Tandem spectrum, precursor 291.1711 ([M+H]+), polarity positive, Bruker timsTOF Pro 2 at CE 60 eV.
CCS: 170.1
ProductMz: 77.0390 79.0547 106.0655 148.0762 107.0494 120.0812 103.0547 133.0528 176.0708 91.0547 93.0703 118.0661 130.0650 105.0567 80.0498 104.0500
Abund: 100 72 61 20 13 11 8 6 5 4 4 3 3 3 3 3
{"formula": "C16H22N2O3", "smiles": "CC(=O)Nc1cc(C(=O)N2CC(C)OC(C)C2)ccc1C", "name": "N-[5-(2,6-dimethylmorpholine-4-carbonyl)-2-methylphenyl]acetamide"}
